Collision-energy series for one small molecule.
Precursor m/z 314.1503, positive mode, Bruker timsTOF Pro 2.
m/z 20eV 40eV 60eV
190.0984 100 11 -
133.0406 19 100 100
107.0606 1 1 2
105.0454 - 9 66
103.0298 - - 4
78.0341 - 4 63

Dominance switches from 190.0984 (C10H12N3O+) to 133.0406 (C7H5N2O+) across the collision energy range.
Q: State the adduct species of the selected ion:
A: [M+H]+
Q: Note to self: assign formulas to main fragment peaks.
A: 190.0984 C10H12N3O+; 133.0406 C7H5N2O+; 105.0454 C6H5N2+; 78.0341 C5H4N+
Q: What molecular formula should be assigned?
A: C17H19N3O3
Q: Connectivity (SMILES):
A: COc1ccccc1OCC(C)NC(=O)c1cc(C#N)cn1C
